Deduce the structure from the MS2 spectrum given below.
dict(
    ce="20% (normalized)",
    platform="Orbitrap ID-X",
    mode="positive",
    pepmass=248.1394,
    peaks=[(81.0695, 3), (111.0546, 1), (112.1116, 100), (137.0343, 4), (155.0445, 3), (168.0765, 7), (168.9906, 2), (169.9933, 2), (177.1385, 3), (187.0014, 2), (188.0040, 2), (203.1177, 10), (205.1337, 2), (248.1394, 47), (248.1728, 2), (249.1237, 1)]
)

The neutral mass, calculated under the [M+H-H2O]+ assumption, is 248.1394 + 17.0033 = 265.1427 Da.
Of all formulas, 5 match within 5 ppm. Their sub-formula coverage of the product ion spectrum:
C13H19N3O3 +0.2 ppm, 91%
C8H20ClN7O +3.4 ppm, 73%
C7H20N7O2P +4.1 ppm, 73%
m/z 203.1177 -> C12H15N2O+ (from C13H19N3O3); no match within C8H20ClN7O.
C13H19N3O3 is favoured by the fragmentation data (+0.2 ppm; RDBE 6).
MS2 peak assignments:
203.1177 C12H15N2O+, loss of formamide (or NH3 + CO) (CH3NO)
168.0765 C7H10N3O2+, loss of C6H8
137.0343 C6H5N2O2+, loss of C7H13N
112.1116 C7H14N+, loss of C6H4N2O2
Rough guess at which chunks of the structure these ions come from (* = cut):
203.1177 *c1c[nH]c(C(=O)N(C)CC2(*)CCCC2)c1
168.0765 *N(C)C(=O)c1cc(C(N)=O)c[nH]1
137.0343 *C(=O)c1cc(C(N)=O)c[nH]1
112.1116 *N(C)CC1(*)CCCC1
In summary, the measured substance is CN(CC1(O)CCCC1)C(=O)c1cc(C(N)=O)c[nH]1, of composition C13H19N3O3.
